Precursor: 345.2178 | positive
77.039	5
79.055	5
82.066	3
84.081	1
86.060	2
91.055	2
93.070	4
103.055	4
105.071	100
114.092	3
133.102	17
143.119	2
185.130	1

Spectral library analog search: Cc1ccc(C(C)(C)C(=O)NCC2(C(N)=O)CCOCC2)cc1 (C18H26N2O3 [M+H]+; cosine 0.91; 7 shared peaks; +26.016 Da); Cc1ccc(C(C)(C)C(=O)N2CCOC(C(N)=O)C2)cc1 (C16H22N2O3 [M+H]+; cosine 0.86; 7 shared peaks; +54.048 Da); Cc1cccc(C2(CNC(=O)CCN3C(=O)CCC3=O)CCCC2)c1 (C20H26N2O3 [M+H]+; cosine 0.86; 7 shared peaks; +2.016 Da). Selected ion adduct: [M+H]+. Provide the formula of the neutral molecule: C20H28N2O3. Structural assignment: CC(=O)N1CCOC2CCN(C(=O)C(C)(C)c3ccccc3C)CC21. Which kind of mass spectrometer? Bruker timsTOF Pro 2. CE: 60 eV. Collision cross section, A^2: 177.3.
